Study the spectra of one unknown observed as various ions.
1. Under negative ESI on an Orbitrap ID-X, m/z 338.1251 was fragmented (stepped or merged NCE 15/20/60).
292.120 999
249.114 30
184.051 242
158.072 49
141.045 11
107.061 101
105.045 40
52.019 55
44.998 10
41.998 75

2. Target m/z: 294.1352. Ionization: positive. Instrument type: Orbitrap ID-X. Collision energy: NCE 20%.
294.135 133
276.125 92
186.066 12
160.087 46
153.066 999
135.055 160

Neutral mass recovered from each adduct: 293.1269 from 338.1251 as [M+HCOO]-, 293.1279 from 294.1352 as [M+H]+.
Formula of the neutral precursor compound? C16H15N5O. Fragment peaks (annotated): from the [M+H]+ precursor, 276.125 C16H14N5+, 160.087 C9H10N3+, 135.055 C7H7N2O+. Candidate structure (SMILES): O=C(Nc1cccc(-c2ccn[nH]2)c1)c1n[nH]c2c1CCC2.
